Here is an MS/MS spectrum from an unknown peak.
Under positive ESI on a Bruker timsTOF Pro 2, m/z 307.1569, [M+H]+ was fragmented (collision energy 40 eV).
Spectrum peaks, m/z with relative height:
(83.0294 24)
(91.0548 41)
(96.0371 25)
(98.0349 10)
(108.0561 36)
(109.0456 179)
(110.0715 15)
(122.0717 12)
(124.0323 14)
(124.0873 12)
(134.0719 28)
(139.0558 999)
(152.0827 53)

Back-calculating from [M+H]+, 307.1569 - 1.0073 yields a neutral mass of 306.1496 Da.
Mass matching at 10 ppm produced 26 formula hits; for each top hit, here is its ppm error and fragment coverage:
C8H19FN10S -0.9 ppm, 100%
C15H19FN4O2 +1.4 ppm, 100%
C12H20F2N4O3 -2.4 ppm, 100%
Coverage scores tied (C15H19FN4O2, C8H19FN10S); formula set to C15H19FN4O2 (+1.4 ppm, RDBE 8).
Interpreting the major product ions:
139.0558 C8H8FO+, loss of C7H12N4O
109.0456 C7H6F+, loss of C8H14N4O2; fluorobenzyl
108.0561 C5H6N3+, loss of C10H14FNO2
91.0548 C7H7+, loss of C8H13FN4O2; benzyl/tropylium
Substructures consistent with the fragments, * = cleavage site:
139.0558 *Cc1cc(OC)ccc1F
109.0456 *Cc1cc(*)ccc1F
108.0561 *CCC(*)c1ncn[nH]1
Compound: COc1ccc(F)c(CNCC2CCC(c3ncn[nH]3)O2)c1; Formula: C15H19FN4O2
